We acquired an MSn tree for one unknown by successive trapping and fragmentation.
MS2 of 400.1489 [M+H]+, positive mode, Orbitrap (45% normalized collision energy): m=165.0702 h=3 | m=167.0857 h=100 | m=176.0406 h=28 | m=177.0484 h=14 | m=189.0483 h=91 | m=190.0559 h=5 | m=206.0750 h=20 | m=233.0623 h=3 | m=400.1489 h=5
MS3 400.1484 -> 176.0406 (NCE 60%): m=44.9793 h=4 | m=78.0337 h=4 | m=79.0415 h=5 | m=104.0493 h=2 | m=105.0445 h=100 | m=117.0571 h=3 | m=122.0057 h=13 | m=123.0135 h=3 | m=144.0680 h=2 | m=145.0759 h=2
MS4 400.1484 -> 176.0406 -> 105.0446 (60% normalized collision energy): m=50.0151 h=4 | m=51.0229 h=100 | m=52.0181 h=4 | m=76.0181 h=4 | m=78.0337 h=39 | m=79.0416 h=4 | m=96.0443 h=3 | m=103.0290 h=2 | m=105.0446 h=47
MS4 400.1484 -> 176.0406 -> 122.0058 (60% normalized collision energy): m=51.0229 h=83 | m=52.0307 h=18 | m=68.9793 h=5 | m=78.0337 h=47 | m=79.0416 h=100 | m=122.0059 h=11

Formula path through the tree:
C24H22N3OS+ -(C15H14NO)-> C9H8N2S+
Give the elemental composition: C24H21N3OS. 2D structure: O=C(NCCc1csc(-c2ccncc2)n1)C(c1ccccc1)c1ccccc1.
